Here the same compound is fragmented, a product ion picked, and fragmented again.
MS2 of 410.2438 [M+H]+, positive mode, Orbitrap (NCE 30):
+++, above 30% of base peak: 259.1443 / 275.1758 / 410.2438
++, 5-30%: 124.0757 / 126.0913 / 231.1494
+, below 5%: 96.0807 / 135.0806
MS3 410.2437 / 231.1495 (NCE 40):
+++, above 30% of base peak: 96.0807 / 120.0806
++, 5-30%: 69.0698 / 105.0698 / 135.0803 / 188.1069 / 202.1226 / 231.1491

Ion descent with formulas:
C24H32N3O3+, minus C10H13NO2 gives C14H19N2O+
1. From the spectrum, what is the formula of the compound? C24H31N3O3
2. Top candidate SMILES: COc1ccc(CCNC(=O)C2CCN(CC(=O)Nc3ccc(C)cc3)CC2)cc1
